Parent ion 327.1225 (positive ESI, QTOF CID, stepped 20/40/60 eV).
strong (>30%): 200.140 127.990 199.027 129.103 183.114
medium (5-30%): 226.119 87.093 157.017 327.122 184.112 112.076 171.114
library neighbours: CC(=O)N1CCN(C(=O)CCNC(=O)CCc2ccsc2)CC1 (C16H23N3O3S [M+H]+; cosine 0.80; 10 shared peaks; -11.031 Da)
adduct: [M+H]+
candidate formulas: C14H19ClN4O3 (+2.0 ppm), C14H19ClF4N2 (-6.3 ppm), C23H18S (+7.1 ppm); 61 CHNOPSFCl formulas within 10 ppm
formula: C14H19ClN4O3
fragments: 226.119 C10H16N3O3+; 200.140 C9H18N3O2+; 199.027 C8H8ClN2O2+; 183.114 C9H15N2O2+; 157.017 C6H6ClN2O+; 129.103 C6H13N2O+; 127.990 C5H3ClNO+; 87.093 C4H11N2+
groups: amide; piperazine; aryl chloride
name: N-[3-(4-acetylpiperazin-1-yl)-3-oxopropyl]-4-chloro-1H-pyrrole-2-carboxamide
smiles: C1CN(C(C)=O)CCN1C(=O)CCNC(=O)c1cc(Cl)c[nH]1
